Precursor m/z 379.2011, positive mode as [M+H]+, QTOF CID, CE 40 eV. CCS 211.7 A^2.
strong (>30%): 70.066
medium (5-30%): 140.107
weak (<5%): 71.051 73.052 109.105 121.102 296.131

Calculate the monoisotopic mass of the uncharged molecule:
378.1943
What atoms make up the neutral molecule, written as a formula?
C23H26N2O3
Determine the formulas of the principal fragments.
140.107 C8H14NO+; 70.066 C4H8N+
So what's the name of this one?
1-butanoyl-N-[3-(2,3-dihydro-1-benzofuran-5-yl)phenyl]pyrrolidine-2-carboxamide
What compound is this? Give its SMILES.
c1ccc(NC(=O)C2CCCN2C(=O)CCC)cc1-c1ccc2c(c1)CCO2
